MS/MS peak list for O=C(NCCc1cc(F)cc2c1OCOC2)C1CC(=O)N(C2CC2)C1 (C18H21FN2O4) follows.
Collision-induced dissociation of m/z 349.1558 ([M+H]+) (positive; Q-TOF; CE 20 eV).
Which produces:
319.146 100 C17H20FN2O3+
290.119 22 C16H17FNO3+
191.088 17 C12H12FO+
349.156 10 C18H22FN2O4+
171.081 6
272.109 5 C16H15FNO2+
250.088 4 C13H13FNO3+
208.113 4 C12H15FNO+
151.056 3 C9H8FO+
